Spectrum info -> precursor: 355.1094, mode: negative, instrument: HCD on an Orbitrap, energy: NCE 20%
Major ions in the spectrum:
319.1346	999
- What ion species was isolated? [M+Cl]-
- MolecularFormula: C16H21ClN4O
- Fragment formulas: 319.1346 C16H20ClN4O-
- Equivalents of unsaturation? 8
- Groups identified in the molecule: tertiary amine, benzene ring, morpholine, pyrimidine, aryl chloride
- Exam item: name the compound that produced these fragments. 7-chloro-N-(4-morpholin-4-ylbutyl)quinazolin-4-amine
- 2D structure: Clc1ccc2c(NCCCCN3CCOCC3)ncnc2c1
